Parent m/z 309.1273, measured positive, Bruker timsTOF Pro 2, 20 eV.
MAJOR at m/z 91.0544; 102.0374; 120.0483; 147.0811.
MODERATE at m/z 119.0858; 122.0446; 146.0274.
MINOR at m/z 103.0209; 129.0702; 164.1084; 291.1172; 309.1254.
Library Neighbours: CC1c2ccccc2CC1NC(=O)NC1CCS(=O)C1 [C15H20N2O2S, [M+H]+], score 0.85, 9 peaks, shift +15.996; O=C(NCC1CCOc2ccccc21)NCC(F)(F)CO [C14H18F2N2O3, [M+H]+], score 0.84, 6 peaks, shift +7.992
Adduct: [M+H]+
Candidate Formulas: C15H20N2O3S (+1.8 ppm), C13H25O4PS (-3.5 ppm), C13H22FO5P (+3.7 ppm), C13H17FN6S (-6.2 ppm), C15H17FN2O4 (+9.0 ppm); 42 CHNOPSFCl formulas within 10 ppm
Formula: C15H20N2O3S
Precursor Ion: C15H21N2O3S+
Diagnostic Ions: 91.0544 = benzyl/tropylium
Rdbe: 7
Smiles: C=CCOc1ccccc1CNC(=O)NC1CCS(=O)C1
